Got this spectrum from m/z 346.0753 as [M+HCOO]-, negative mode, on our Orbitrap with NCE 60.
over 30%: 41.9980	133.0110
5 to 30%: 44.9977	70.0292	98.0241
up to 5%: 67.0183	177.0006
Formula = C16H15NO3S
Name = N-[2-(furan-2-yl)-2-hydroxypropyl]-1-benzothiophene-2-carboxamide
Smiles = CC(O)(CNC(=O)c1cc2ccccc2s1)c1ccco1
